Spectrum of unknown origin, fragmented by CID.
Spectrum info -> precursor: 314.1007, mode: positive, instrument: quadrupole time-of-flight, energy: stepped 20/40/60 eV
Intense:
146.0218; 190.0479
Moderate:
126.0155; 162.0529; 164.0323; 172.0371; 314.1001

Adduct [M+H]+ -> M = 314.1007 - 1.0073 = 313.0934 Da
My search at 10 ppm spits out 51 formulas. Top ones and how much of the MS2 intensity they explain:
C11H16N5O4P -1.8 ppm, 100%
C12H16ClN5O3 -2.4 ppm, 100%
C15H14F3NO3 +2.7 ppm, 100%
C13H11N7O3 +3.5 ppm, 100%
C13H11F4N5 -5.2 ppm, 100%
Coverage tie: C15H14F3NO3 and C13H11N7O3. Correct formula C15H14F3NO3, mass error +2.7 ppm, RDBE 8.
Assigned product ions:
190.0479 C8H7F3NO+, loss of C7H8O2
172.0371 C8H5F3N+, loss of C7H10O3
164.0323 C6H5F3NO+, loss of C9H10O2
146.0218 C6H3F3N+, loss of C9H12O3
126.0155 C6H2F2N+, loss of C9H13FO3
Verdict: COc1ccc(OCCn2cc(C(F)(F)F)ccc2=O)cc1 (formula C15H14F3NO3).
